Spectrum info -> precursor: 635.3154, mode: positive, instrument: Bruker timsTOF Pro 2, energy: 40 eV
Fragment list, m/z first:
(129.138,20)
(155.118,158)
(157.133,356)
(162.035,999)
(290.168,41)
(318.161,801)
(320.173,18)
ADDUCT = [2M+H]+
NEUTRAL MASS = 317.1540
PRECURSOR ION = C34H41F2N6O4+
FRAGMENTS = 318.161 C17H21FN3O2+, 162.035 C9H5FNO+, 157.133 C8H17N2O+, 155.118 C8H15N2O+
FORMULA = C17H20FN3O2
RDBE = 9
GROUPS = amide; lactam; benzene ring; indole; aryl fluoride
SMILES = CCCN1CCCN(C(=O)c2cc3c(F)cccc3[nH]2)CC1=O
NAME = 4-(4-fluoro-1H-indole-2-carbonyl)-1-propyl-1,4-diazepan-2-one
